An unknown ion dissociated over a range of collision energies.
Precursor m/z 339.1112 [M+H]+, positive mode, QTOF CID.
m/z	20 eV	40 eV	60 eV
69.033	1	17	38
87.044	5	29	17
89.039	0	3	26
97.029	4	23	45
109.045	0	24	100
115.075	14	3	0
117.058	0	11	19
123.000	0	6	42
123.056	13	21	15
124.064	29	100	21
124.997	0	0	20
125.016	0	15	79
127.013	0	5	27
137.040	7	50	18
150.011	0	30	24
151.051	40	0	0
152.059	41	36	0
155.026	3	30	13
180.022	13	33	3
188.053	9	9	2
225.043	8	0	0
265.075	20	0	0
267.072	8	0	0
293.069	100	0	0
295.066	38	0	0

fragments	293.069 C14H14ClN2O3+, 265.075 C13H14ClN2O2+, 155.026 C8H8ClO+, 152.059 C7H8N2O2+, 151.051 C7H7N2O2+, 125.016 C7H6Cl+, 124.064 C6H8N2O+, 123.056 C6H7N2O+
formula	C16H19ClN2O4
smiles	CCOC1(c2nnc(COc3c(C)cccc3Cl)o2)CCOC1
